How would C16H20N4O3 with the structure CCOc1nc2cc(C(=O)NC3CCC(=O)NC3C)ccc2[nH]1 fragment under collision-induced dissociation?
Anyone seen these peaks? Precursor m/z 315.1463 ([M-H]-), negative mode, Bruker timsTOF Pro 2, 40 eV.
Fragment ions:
287.1157[100],
133.0414[69],
202.0627[46],
286.1076[31],
215.0703[30],
132.0334[15],
176.0467[11],
160.0644[6],
160.0281[4],
158.0366[4],
244.1100[3],
285.0999[2],
175.0388[2]
